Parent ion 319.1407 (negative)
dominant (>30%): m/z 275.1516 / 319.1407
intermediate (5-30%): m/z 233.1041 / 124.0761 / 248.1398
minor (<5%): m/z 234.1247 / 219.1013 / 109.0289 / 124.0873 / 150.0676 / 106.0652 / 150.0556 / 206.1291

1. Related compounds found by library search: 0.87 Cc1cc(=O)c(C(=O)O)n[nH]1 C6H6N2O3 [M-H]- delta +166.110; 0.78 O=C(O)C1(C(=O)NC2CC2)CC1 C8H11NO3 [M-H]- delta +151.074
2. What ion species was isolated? [M-H]-
3. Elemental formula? C15H20N4O4
4. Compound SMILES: c1c(NC(=O)C(C)c2c(C)noc2C)cnn1C(C)(C)C(=O)O
5. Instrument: Bruker timsTOF Pro 2
6. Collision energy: 20 eV
7. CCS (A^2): 184.6
